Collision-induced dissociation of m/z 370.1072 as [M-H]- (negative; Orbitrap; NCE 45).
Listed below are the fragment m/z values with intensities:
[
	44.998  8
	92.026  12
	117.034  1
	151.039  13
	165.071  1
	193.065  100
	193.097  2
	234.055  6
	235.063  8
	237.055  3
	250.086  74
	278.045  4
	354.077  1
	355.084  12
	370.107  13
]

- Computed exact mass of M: 371.1158
- What's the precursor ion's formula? C23H16NO4-
- Interpreted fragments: 355.084 C22H13NO4-, 250.086 C16H12NO2-, 235.063 C15H9NO2-, 193.065 C14H9O-, 92.026 C6H4O-
- m/z 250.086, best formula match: C16H12NO2-
- Parent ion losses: CH3 (a methyl radical) to 355.084
- Formula: C23H17NO4
- Unsaturation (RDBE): 16
- Class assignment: Isoflavonoids
- Notes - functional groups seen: amide; methoxy; benzene ring
- Output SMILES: c1ccc(OC)cc1C(=O)Nc1oc2ccccc2c(=O)c1-c1ccccc1
